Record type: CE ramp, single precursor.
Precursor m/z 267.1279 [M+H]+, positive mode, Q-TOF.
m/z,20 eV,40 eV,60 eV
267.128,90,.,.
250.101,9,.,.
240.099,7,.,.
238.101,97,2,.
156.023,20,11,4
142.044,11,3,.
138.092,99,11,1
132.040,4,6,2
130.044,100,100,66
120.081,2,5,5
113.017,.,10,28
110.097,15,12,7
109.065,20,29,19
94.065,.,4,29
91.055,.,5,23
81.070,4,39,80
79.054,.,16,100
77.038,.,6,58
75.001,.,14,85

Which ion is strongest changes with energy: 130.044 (C4H8N3S+) at the low end, 79.054 (C6H7+) at the high end.
1. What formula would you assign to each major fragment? 238.101 C11H16N3OS+; 156.023 C5H6N3OS+; 142.044 C5H8N3S+; 138.092 C8H12NO+; 130.044 C4H8N3S+; 113.017 C4H5N2S+; 110.097 C7H12N+; 109.065 C7H9O+
2. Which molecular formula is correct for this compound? C12H18N4OS
3. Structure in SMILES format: c1(CC)nnc(NC(=O)C2CC23CCNCC3)s1
4. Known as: N-(5-ethyl-1,3,4-thiadiazol-2-yl)-6-azaspiro[2.5]octane-1-carboxamide
